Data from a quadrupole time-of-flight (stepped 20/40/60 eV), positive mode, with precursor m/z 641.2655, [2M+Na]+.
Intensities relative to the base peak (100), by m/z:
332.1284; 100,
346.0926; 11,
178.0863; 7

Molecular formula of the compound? C16H20FNO4
Calculated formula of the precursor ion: C32H40F2N2NaO8+
Structural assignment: O=C(O)CCN(C(=O)Cc1ccc(F)cc1)C1CCOCC1
